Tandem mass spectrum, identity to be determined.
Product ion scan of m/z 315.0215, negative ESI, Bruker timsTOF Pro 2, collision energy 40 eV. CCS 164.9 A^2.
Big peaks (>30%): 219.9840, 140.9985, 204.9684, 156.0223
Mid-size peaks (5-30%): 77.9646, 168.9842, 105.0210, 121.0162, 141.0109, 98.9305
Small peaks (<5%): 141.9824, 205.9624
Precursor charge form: [M-H]-
Formula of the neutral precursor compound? C12H13ClN2O4S
What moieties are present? amide; methoxy; sulfonamide; benzene ring; aryl chloride; alkyne
Q: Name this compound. 2-(2-chloro-5-methoxybenzenesulfonamido)pent-4-ynamide
Suggested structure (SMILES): C#CCC(NS(=O)(=O)c1cc(OC)ccc1Cl)C(N)=O
